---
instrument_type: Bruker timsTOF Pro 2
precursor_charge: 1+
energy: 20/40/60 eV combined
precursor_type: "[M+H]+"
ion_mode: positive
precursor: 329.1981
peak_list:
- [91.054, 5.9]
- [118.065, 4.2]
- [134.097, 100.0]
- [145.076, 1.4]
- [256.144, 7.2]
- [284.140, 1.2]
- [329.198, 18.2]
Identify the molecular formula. C18H24N4O2
Assigned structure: Cc1noc(C2CCCN(C(=O)C(c3ccccc3)N(C)C)C2)n1
